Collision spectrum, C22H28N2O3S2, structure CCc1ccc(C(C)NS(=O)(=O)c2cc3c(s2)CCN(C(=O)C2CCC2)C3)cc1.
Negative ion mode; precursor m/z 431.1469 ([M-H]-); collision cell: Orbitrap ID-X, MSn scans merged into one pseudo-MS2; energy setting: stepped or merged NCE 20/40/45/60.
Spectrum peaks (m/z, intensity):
431.146;1.00 C22H27N2O3S2-|63.962;0.68 O2S-|146.097;0.68 C10H12N-|220.080;0.46 C12H14NOS-|109.012;0.29 C6H5S-|98.061;0.16 C5H8NO-|284.041;0.10 C12H14NO3S2-|403.115;0.10 C20H23N2O3S2-
